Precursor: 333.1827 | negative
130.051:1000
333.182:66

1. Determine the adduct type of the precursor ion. [M-H]-
2. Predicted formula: C18H26N2O4
3. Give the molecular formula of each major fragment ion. 130.051 C5H8NO3-
4. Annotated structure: c1(C(C)(C)CC)ccc(CNC(=O)N2CCOC(C(=O)O)C2)cc1
5. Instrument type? Bruker timsTOF Pro 2
6. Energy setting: stepped 20/40/60 eV
7. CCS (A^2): 189.1
